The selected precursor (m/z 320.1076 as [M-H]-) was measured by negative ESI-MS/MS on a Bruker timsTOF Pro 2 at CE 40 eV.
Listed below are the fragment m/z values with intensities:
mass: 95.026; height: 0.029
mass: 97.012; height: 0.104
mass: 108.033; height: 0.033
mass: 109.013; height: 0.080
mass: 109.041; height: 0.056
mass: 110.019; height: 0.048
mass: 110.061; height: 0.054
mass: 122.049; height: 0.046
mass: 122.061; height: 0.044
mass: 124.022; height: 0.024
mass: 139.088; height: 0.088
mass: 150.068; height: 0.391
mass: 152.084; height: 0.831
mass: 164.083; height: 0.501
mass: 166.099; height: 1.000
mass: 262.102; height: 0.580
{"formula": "C15H19N3O3S", "smiles": "Cc1noc(C2CCCN(Cc3cc(C(=O)O)sc3C)C2)n1"}
